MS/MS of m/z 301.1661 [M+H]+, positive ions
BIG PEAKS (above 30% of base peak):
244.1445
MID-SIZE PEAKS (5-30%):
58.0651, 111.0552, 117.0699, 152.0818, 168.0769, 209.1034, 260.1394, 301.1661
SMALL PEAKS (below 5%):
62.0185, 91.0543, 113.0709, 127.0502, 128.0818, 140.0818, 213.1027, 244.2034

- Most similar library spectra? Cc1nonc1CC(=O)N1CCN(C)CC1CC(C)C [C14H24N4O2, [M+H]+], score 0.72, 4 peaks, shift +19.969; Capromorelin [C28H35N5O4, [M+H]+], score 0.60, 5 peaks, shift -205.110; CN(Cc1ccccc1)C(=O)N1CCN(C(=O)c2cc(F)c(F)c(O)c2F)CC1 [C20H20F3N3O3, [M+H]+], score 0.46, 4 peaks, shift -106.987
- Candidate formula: C16H20N4O2
- RDBE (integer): 9
- 2D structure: Cc1nonc1C(=O)N1CCN(C)C(Cc2ccccc2)C1
- Instrument: Orbitrap ID-X
- CE: NCE 30
